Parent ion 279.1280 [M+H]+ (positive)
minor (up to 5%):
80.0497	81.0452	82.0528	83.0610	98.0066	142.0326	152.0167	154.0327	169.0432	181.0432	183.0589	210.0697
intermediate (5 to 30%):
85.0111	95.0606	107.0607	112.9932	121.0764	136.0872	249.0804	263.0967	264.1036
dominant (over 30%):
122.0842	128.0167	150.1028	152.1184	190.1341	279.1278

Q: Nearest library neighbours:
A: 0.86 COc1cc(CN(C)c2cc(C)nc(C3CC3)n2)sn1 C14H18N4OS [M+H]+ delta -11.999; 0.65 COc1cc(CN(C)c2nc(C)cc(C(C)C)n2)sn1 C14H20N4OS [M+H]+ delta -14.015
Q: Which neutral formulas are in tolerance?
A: C14H24Cl2O (+1.1 ppm), C7H17F3N4O4 (+1.9 ppm), C13H18N4OS (+2.1 ppm), C10H16F6N2 (-3.8 ppm), C8H18F4N4S (+6.8 ppm); 21 CHNOPSFCl formulas within 10 ppm
Q: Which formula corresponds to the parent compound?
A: C13H18N4OS
Q: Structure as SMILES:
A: COc1cc(CN(C)c2ccnc(C(C)C)n2)sn1
Q: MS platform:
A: Bruker timsTOF Pro 2
Q: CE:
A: 40 eV
Q: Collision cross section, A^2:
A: 166.8
